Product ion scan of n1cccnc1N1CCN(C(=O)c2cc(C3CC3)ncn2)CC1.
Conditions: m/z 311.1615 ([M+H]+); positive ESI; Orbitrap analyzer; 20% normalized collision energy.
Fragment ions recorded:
311.1616 100
293.1513 6
190.0975 35
122.0711 7
